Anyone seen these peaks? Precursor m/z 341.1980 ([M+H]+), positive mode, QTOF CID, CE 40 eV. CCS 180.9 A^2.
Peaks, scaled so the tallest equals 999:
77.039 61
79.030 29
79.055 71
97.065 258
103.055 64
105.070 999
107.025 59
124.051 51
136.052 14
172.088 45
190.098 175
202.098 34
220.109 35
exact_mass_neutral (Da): 340.1899
What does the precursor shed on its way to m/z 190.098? C9H13NO
Which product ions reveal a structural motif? 77.039 = phenyl
Top-ranked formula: C19H24N4O2
Structure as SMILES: CC(NC1(CNC(=O)c2cnccn2)CCOCC1)c1ccccc1
Compound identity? N-({4-[(1-phenylethyl)amino]oxan-4-yl}methyl)pyrazine-2-carboxamide
